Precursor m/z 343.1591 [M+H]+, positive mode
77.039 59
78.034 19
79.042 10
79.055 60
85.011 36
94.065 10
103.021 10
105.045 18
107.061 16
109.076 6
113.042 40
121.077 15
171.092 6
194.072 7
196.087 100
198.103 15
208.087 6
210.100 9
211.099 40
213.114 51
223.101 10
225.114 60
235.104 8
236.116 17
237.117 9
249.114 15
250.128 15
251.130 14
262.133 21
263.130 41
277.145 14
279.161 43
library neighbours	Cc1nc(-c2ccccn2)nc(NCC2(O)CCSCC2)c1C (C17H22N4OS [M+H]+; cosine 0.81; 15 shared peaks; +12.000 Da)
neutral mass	342.1514
formula	C18H22N4OS
fragments	225.114 C13H13N4+, 196.087 C12H10N3+, 79.055 C6H7+
smiles	OC1(CNc2nc(-c3ccccn3)nc3c2CCC3)CCSCC1
instrument	Bruker timsTOF Pro 2
collision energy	60 eV
ccs	186.8
